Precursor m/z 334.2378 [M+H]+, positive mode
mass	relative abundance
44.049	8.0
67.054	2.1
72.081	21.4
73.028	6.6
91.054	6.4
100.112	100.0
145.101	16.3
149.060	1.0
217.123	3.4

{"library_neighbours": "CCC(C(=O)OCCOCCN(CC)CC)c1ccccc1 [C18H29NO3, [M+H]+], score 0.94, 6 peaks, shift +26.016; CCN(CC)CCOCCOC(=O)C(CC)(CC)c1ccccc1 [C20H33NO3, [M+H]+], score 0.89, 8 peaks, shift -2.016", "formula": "C20H31NO3", "fragments": "145.101 C11H13+, 100.112 C6H14N+, 72.081 C4H10N+", "smiles": "C(COC(=O)C1(c2ccccc2)CCCC1)OCCN(CC)CC", "name": "carbetapentane", "instrument": "Orbitrap ID-X", "collision_energy": "45% (normalized)"}
